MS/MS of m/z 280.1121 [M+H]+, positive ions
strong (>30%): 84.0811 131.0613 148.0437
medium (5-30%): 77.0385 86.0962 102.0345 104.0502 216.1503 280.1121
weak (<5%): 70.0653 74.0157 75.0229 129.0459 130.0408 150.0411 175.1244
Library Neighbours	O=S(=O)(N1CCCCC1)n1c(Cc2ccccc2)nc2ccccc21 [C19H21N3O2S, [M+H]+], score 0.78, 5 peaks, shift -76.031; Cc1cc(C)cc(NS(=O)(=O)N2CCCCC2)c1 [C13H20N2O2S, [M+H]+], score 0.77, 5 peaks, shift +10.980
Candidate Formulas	C13H17N3O2S (+2.4 ppm), C18H14FNO (-4.0 ppm), C10H16ClF2N5 (-5.0 ppm), C7H17ClF3N5O (-9.1 ppm), C10H21N3O2S2 (-9.7 ppm); 24 CHNOPSFCl formulas within 10 ppm
Formula	C13H17N3O2S
Fragments	148.0437 C5H10NO2S+, 131.0613 C8H7N2+, 84.0811 C5H10N+
Groups	aniline nitrogen, nitrile, sulfonamide, benzene ring, piperidine
Smiles	CN(c1cccc(C#N)c1)S(=O)(=O)N1CCCCC1
Instrument	Bruker timsTOF Pro 2
Collision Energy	stepped 20/40/60 eV
Ccs	162.8
